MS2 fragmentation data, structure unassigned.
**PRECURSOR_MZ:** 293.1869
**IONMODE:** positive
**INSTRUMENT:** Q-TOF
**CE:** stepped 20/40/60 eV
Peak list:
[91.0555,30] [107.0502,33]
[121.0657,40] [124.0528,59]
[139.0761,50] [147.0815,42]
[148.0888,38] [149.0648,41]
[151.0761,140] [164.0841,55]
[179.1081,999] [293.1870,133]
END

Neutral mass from [M+H]+: 293.1869 - 1.0073 = 292.1796 Da.
14 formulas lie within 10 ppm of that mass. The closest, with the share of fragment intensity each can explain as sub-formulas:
C9H24N8OS +0.8 ppm, 85%
C16H24N2O3 +3.2 ppm, 97%
C11H25ClN6O +6.1 ppm, 88%
C10H25N6O2P +6.7 ppm, 79%
C9H21FN8O2 +8.5 ppm, 83%
The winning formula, C16H24N2O3, shows a +3.2 ppm deviation and RDBE 6.
Annotated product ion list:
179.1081 C11H15O2+, loss of C5H10N2O
164.0841 C10H12O2+, loss of C6H13N2O
147.0815 C10H11O+, loss of C6H14N2O2
139.0761 C8H11O2+, loss of C8H14N2O
124.0528 C7H8O2+, loss of C9H17N2O
Fragment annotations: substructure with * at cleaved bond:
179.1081 *C(C)(C)c1ccc(OC)c(OC)c1
139.0761 *c1ccc(OC)c(OC)c1
Our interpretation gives 1-(3-aminopyrrolidin-1-yl)-2-(3,4-dimethoxyphenyl)-2-methylpropan-1-one (C16H24N2O3): COc1ccc(C(C)(C)C(=O)N2CCC(N)C2)cc1OC
